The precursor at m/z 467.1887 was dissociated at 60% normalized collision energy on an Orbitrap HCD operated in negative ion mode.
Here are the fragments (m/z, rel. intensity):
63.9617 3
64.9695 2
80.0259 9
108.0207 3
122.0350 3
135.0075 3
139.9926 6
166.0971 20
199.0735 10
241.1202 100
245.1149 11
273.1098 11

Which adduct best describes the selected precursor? [M+Cl]-
Give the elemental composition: C22H32N4O3S
Translate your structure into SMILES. c1(C)cc(NC(=O)c2ccc(S(=O)(=O)N(CC)C3CCCCC3)cc2)n(C(C)C)n1
